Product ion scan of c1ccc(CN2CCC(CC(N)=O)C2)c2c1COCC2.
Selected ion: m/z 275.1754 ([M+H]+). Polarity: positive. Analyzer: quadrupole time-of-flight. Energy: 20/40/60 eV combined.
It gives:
strong (>30%): 91.0546 115.0548 117.0704 147.0810 275.1758
medium (5-30%): 127.0868
weak (<5%): 82.0650 119.0859 258.1488
Ion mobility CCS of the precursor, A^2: 164.4
